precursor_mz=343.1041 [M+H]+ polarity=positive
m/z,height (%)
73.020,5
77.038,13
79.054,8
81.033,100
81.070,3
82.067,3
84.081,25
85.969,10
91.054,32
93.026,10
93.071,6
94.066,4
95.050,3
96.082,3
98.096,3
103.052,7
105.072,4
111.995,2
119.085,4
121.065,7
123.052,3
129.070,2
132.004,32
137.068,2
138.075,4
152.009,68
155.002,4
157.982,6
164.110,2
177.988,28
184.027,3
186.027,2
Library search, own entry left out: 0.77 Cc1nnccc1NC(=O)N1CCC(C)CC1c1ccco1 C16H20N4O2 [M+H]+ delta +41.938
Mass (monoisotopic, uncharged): 342.0962
Formula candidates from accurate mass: C16H20ClFN2OS (-0.2 ppm), C14H16F2N4O2S (+1.8 ppm), C19H16F2N2S (-9.9 ppm); 91 CHNOPSFCl formulas within 10 ppm
Molecular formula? C14H16F2N4O2S
Peak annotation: 177.988 C4H2F2N3OS+, 152.009 C3H4F2N3S+, 121.065 C8H9O+, 91.054 C7H7+, 84.081 C5H10N+, 81.033 C5H5O+, 79.054 C6H7+, 77.038 C6H5+
Structure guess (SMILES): CC1CCN(C(=O)Nc2nnc(C(F)F)s2)C(c2ccco2)C1
Instrument: Bruker timsTOF Pro 2
Energy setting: 60 eV
CCS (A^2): 171.9
